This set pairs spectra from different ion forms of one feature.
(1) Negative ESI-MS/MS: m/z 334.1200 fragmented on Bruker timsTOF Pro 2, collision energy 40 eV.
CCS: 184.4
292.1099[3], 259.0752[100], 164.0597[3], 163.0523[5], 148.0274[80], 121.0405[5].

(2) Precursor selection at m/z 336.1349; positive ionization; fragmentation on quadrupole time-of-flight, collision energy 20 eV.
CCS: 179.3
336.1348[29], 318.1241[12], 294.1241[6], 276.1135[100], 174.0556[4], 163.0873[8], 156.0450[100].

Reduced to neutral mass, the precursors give 335.1273 from 334.1200 as [M-H]-; 335.1276 from 336.1349 as [M+H]+.
1. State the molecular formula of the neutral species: C19H17N3O3
2. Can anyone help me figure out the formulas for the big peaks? from the [M+H]+ precursor, 318.1241 C19H16N3O2+; 294.1241 C17H16N3O2+; 276.1135 C17H14N3O+; 163.0873 C9H11N2O+; 156.0450 C10H6NO+
3. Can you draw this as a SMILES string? COc1ccc(NC(C)=O)c(NC(=O)c2cccc3cccnc23)c1
4. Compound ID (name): N-(2-acetamido-5-methoxyphenyl)quinoline-8-carboxamide
